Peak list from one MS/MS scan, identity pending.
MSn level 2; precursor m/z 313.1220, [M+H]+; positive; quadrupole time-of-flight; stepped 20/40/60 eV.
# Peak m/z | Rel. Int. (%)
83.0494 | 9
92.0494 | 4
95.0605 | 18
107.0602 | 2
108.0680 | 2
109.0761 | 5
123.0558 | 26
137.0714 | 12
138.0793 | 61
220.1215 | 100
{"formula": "C14H20N2O4S", "smiles": "CCS(=O)(=O)Nc1ccc(NC(=O)C2CC2C)cc1OC"}
